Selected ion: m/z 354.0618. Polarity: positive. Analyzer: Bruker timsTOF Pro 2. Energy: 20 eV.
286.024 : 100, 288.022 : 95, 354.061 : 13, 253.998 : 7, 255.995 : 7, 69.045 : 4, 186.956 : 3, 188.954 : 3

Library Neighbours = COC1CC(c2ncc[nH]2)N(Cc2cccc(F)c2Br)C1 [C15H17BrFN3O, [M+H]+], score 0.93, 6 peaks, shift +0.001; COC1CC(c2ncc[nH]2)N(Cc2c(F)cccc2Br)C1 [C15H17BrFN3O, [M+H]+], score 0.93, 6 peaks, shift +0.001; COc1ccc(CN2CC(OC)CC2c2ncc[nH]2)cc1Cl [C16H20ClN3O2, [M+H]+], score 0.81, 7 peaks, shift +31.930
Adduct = [M+H]+
Formula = C15H17BrFN3O
Fragments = 286.024 C12H14BrFNO+, 253.998 C11H10BrFN+, 186.956 C7H5BrF+, 69.045 C3H5N2+
Rdbe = 8
Groups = methoxy; tertiary amine; benzene ring; pyrrolidine; imidazole; aryl fluoride; aryl bromide
Smiles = COC1CC(c2ncc[nH]2)N(Cc2ccc(F)cc2Br)C1
